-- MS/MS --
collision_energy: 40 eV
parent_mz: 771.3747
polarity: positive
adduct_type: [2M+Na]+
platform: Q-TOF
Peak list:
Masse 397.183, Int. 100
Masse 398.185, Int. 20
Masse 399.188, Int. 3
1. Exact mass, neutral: 374.1930
2. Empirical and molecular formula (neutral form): C17H25F3N4O2
3. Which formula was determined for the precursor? C34H50F6N8NaO4+
